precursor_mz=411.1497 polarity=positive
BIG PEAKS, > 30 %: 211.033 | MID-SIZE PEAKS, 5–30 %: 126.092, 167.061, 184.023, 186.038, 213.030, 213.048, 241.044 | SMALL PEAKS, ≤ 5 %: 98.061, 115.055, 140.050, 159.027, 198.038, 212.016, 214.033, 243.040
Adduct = [M+H]+
Formula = C21H22N4O3S
Fragments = 241.044 C13H9N2OS+; 213.048 C12H9N2S+; 211.033 C12H7N2S+
Smiles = O=C(COc1ncnc2scc(-c3ccccc3)c12)NCCCN1CCCC1=O
Instrument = Bruker timsTOF Pro 2
Collision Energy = 60 eV
Ccs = 190.6
